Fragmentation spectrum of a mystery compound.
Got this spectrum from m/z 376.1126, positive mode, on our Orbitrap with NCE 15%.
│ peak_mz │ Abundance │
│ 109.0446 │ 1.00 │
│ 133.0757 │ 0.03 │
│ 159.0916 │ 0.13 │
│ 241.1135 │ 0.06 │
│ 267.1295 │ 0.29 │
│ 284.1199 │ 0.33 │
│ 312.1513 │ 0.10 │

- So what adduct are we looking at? [M+H]+
- Determine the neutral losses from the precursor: O2S (sulfur dioxide) to 312.1513
- MolecularFormula: C18H18FN3O3S
- Compound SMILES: O=C(CN1c2ccccc2N(C2CC2)S1(=O)=O)NCc1ccc(F)cc1
